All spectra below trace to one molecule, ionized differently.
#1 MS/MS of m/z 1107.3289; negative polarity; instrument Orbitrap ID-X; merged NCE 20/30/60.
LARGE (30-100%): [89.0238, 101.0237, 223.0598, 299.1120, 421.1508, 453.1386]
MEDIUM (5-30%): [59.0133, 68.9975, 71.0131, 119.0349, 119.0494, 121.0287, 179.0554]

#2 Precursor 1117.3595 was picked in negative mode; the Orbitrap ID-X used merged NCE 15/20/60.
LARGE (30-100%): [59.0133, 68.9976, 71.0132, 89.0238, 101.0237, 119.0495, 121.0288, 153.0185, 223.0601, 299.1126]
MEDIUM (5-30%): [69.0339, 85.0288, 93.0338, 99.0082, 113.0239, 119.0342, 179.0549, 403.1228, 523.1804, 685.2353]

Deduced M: 1072.3595 from 1107.3289 as [M+Cl]-, 1072.3613 from 1117.3595 as [M+HCOO]-.
{"formula": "C48H64O27", "fragments": "from the [M+Cl]- precursor, 299.1120 C14H19O7-, 101.0237 C4H5O3-, 89.0238 C3H5O3-, 71.0131 C3H3O2-, 68.9975 C3HO2-", "np_class": "Terpenoids / Monoterpenoids / Secoiridoid monoterpenoids", "name": "GI-3", "smiles": "CC=C1C(OC2OC(CO)C(O)C(O)C2O)OC=C(C(=O)OC)C1CC(=O)OCC1OC(OCCc2ccc(OC(=O)CC3C(C(=O)OC)=COC(OC4OC(CO)C(O)C(O)C4O)C3=CC)cc2)C(O)C(O)C1O", "main_genus": "Ligustrum"}
